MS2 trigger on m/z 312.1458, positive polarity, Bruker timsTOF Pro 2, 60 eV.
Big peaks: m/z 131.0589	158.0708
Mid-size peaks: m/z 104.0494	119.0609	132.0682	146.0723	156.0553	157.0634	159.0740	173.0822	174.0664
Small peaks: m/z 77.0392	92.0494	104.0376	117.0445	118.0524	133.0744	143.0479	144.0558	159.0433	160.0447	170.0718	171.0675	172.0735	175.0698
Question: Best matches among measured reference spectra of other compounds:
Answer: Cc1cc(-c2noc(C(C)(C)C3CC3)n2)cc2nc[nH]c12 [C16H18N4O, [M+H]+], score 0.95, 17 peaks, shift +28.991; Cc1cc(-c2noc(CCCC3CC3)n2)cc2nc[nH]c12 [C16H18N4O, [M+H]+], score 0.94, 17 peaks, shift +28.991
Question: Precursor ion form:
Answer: [M+H]+
Question: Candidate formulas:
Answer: C16H17N5O2 (+1.0 ppm), C11H20F3N5S (-2.0 ppm), C13H23F2NO3S (+6.0 ppm), C14H16F3N5 (+8.8 ppm); 27 CHNOPSFCl formulas within 10 ppm
Question: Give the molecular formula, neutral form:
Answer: C16H17N5O2
Question: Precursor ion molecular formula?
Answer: C16H18N5O2+
Question: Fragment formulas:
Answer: 173.0822 C9H9N4+; 132.0682 C8H8N2+; 131.0589 C8H7N2+; 119.0609 C7H7N2+; 92.0494 C6H6N+; 77.0392 C6H5+
Question: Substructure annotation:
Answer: amide; benzene ring; imidazole
Question: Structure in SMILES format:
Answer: Cc1cc(-c2noc(CC(=O)NCC3CC3)n2)cc2nc[nH]c12
